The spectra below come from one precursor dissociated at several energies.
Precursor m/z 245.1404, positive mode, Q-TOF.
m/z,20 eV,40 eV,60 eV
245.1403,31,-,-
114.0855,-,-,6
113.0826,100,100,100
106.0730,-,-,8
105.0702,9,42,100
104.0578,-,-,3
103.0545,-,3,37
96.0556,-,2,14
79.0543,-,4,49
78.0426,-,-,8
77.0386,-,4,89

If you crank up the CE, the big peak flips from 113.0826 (C4H9N4+) to 105.0702 (C8H9+).
{"adduct": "[M+H]+", "formula": "C13H16N4O", "smiles": "Cc1ccccc1CC(=O)Nc1nnc(C)n1C"}
